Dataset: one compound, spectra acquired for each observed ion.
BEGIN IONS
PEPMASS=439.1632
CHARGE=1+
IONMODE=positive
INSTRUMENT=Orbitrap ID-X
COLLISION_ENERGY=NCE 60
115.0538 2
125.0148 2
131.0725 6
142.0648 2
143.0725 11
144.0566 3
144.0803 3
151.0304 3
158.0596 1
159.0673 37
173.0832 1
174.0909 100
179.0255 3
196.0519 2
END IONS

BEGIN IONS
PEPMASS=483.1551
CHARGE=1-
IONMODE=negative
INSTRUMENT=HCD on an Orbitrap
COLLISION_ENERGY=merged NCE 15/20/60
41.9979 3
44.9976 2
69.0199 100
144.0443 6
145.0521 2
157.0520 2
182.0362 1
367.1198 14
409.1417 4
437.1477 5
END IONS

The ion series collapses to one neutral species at 438.1559 from 439.1632 as [M+H]+; 438.1569 from 483.1551 as [M+HCOO]-.
FORMULA	C22H23ClN6O2
FRAGMENTS	from the [M+HCOO]- precursor, 437.1477 C22H22ClN6O2-
SMILES	COc1ccc2[nH]cc(CCNC(=O)CC(Cn3cnnn3)c3ccc(Cl)cc3)c2c1
